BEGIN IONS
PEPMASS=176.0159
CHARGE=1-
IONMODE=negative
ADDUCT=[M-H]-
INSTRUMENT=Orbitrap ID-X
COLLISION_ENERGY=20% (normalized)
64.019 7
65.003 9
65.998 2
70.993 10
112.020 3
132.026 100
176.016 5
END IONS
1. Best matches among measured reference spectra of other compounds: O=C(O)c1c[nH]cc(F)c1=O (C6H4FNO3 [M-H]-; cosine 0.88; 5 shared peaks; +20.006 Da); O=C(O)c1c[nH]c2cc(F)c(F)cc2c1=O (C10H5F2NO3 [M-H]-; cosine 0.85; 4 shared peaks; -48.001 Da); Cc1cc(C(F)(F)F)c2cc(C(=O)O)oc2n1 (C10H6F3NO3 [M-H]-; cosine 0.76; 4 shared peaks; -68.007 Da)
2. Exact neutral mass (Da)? 177.0237
3. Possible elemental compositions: C9H4FNO2 (+3.2 ppm), C6H5F2NO3 (-3.2 ppm)
4. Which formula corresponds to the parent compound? C6H5F2NO3
5. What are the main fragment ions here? 132.026 C5H4F2NO-, 65.003 C4HO-, 64.019 C4H2N-
6. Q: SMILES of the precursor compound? Cc1noc(C(F)F)c1C(=O)O
7. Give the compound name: 5-(difluoromethyl)-3-methyl-1,2-oxazole-4-carboxylic acid
